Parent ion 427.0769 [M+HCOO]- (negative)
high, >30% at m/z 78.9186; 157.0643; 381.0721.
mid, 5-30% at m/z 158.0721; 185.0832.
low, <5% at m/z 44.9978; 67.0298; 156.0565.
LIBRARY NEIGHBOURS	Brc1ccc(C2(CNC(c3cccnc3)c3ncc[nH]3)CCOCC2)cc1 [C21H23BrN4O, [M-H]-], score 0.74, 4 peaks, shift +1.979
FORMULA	C19H19BrN4
PRECURSOR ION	C20H20BrN4O2-
FRAGMENTS	381.0721 C19H18BrN4-; 157.0643 C9H7N3-; 78.9186 Br-
GROUPS	secondary amine; benzene ring; pyridine; imidazole; aryl bromide
SMILES	c1ccc(C2(CNC(c3cccnc3)c3ncc[nH]3)CC2)cc1Br
INSTRUMENT	Orbitrap ID-X, MSn scans merged into one pseudo-MS2
COLLISION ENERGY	NCE 15/20/40/60 merged
